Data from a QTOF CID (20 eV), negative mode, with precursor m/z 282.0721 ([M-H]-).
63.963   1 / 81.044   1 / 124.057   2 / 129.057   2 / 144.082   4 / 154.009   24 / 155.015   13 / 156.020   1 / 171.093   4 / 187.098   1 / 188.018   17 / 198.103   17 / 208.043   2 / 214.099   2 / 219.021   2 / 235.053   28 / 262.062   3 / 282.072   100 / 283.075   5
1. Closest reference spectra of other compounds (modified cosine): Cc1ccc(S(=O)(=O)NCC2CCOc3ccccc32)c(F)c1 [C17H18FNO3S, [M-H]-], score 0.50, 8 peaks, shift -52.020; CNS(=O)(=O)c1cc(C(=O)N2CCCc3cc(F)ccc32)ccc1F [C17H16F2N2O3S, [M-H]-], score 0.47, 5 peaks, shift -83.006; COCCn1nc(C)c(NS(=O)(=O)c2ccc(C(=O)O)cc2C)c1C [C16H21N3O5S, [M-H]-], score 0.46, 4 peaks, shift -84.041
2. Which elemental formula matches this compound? C12H14FN3O2S
3. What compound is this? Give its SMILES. Cc1ccc(S(=O)(=O)NCc2cnn(C)c2)c(F)c1
